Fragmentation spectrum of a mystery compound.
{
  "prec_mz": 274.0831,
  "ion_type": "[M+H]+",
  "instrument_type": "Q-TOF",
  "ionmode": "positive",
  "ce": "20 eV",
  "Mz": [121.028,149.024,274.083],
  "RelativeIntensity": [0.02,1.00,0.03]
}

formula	C13H11N3O4
smiles	Cc1cc(NC(=O)c2ccc3c(c2)OCO3)nc(=O)[nH]1
